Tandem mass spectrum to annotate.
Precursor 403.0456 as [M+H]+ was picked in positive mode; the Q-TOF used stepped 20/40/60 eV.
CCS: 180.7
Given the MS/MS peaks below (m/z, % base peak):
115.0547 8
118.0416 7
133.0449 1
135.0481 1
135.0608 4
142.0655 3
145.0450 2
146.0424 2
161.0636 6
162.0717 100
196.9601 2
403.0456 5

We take [M+H]+, so the intact neutral weighs 403.0456 - 1.0073 = 402.0383 Da.
The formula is C19H16BrFN2O2 (+1.0 ppm, RDBE 12).
Formulas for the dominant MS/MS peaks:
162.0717 C10H9FN+, loss of C9H8BrNO2
161.0636 C10H8FN+, loss of C9H9BrNO2
142.0655 C10H8N+, loss of C9H9BrFNO2
118.0416 C8H6O+, loss of C11H11BrFN2O
115.0547 C9H7+, loss of C10H10BrFN2O2
Which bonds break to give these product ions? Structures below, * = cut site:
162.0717 *CCc1c[nH]c2ccc(F)cc12
161.0636 *CCc1c[nH]c2ccc(F)cc12
142.0655 *CCc1c[nH]c2ccc(*)cc12
118.0416 *c1ccc2c(c1)C(*)CO2
Annotation: C1(C(=O)NCCc2c[nH]c3ccc(F)cc23)COc2ccc(Br)cc21, C19H16BrFN2O2
